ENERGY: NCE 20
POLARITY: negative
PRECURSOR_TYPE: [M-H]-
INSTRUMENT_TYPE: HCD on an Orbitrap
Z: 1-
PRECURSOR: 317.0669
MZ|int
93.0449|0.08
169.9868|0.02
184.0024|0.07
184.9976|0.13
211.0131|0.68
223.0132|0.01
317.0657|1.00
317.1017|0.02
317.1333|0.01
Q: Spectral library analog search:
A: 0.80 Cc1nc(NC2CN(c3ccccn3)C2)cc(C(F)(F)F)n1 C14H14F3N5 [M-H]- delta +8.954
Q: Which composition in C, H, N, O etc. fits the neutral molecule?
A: C15H12F2N4S
Q: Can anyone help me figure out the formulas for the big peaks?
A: 211.0131 C9H5F2N2S-; 184.9976 C7H3F2N2S-; 184.0024 C8H4F2NS-; 93.0449 C5H5N2-
Q: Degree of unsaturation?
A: 11
Q: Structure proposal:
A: Fc1cc(F)c2nc(NC3CN(c4ccccn4)C3)sc2c1
